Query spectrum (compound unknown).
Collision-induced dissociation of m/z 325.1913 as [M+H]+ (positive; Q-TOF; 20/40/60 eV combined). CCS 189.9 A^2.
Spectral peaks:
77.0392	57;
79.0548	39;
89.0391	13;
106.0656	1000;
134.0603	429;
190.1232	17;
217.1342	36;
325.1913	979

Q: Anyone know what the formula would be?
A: C20H24N2O2
Q: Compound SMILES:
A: COc1ccc(C2CCN(Cc3ccc(C(N)=O)cc3)CC2)cc1
Q: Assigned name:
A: 4-{[4-(4-methoxyphenyl)piperidin-1-yl]methyl}benzamide
